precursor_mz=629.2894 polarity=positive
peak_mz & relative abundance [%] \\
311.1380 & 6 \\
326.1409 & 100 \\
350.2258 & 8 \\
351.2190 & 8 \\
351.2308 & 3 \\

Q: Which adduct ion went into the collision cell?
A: [2M+Na]+
Q: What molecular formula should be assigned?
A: C12H19F2N5O2
Q: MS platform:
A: Bruker timsTOF Pro 2
Q: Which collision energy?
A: 40 eV
Q: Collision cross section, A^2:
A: 236.3
